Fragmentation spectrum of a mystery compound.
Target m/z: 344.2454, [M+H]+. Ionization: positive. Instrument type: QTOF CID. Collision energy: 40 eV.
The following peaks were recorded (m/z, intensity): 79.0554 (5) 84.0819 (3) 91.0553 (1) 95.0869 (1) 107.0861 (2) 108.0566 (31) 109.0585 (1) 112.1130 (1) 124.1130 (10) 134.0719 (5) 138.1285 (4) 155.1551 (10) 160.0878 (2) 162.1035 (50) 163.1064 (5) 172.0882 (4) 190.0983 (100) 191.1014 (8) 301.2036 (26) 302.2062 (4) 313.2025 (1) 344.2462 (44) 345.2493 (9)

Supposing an [M+H]+ ion, M works out to 344.2454 - 1.0073 = 343.2381 Da.
Mass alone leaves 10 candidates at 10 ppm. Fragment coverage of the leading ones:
C16H30FN5O2 -0.7 ppm, 22%
C17H34N3O2P -2.2 ppm, 21%
C19H29N5O +2.7 ppm, 86%
C16H33N5OS -7.2 ppm, 21%
The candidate C19H29N5O wins on explained fragment intensity; error +2.7 ppm, RDBE 8.
Product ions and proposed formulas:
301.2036 C17H25N4O+, loss of C2H5N
190.0983 C10H12N3O+, loss of C9H18N2
162.1035 C9H12N3+, loss of C10H18N2O
155.1551 C9H19N2+, loss of C10H11N3O
138.1285 C9H16N+, loss of C10H14N4O
134.0719 C7H8N3+, loss of C12H22N2O
124.1130 C8H14N+, loss of C11H16N4O
108.0566 C5H6N3+, loss of C14H24N2O
79.0554 C6H7+, loss of C13H23N5O
Product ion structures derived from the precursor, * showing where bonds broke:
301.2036 *CCC(*)C1CCCN1C(=O)C1CCN(c2cnccn2)CC1
190.0983 *C(=O)C1CCN(c2cnccn2)CC1
162.1035 *C1CCN(c2cnccn2)CC1
155.1551 *N1CCCC1C1CCCN1C
The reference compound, CN1CCCC1C1CCCN1C(=O)C1CCN(c2cnccn2)CC1, has the formula C19H29N5O.
